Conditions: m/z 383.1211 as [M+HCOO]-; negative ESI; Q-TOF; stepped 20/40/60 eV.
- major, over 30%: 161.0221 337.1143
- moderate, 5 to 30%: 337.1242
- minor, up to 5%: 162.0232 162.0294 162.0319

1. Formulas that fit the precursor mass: C15H22N4OS2 (-1.8 ppm), C11H19FN4O7 (-2.6 ppm), C17H17F3N2O2 (-3.9 ppm), C13H23ClN2O6 (-4.6 ppm), C9H22Cl2F2N6O (+8.5 ppm); 71 CHNOPSFCl formulas within 10 ppm
2. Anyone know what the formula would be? C17H17F3N2O2
3. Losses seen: CH2O2 (formic acid from the adduct) to 337.1143
4. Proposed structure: CC(Oc1ccccc1C(F)(F)F)C(=O)NC(C)c1cccnc1
5. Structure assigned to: N-[1-(pyridin-3-yl)ethyl]-2-[2-(trifluoromethyl)phenoxy]propanamide
